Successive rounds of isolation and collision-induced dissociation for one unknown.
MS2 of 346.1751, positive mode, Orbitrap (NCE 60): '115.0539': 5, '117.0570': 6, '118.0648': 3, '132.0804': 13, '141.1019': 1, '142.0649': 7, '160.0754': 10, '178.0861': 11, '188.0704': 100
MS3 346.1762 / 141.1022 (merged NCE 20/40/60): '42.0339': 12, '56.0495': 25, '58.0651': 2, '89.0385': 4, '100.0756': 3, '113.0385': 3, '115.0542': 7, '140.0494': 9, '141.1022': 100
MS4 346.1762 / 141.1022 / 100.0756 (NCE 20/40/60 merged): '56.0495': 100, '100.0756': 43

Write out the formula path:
C18H24N3O4+, minus C11H11NO3 gives C7H13N2O+, minus C2H3N gives C5H10NO+
adduct	[M+H]+
formula	C18H23N3O4
smiles	CC(=O)NCC1CN(C(=O)c2ccc3c(c2)CCC(=O)N3C)CCO1
name	N-{[4-(1-methyl-2-oxo-1,2,3,4-tetrahydroquinoline-6-carbonyl)morpholin-2-yl]methyl}acetamide
